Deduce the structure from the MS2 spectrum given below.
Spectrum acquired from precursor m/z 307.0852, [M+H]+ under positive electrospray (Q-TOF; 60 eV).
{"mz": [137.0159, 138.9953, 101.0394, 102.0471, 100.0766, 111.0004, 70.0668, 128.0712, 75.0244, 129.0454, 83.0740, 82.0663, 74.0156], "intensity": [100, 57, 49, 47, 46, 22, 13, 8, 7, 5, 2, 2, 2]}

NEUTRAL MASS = 306.0771
FRAGMENTS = 111.0004 C6H4Cl+, 100.0766 C5H10NO+, 70.0668 C4H8N+
DIAGNOSTIC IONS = 70.0668 = pyrrolinium (proline/pyrrolidine immonium)
FORMULA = C15H15ClN2O3
GROUPS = carboxylic acid, tertiary amine, benzene ring, pyrrolidine, aryl chloride
SMILES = N1(Cc2ncc(-c3ccccc3Cl)o2)CCCC1C(=O)O
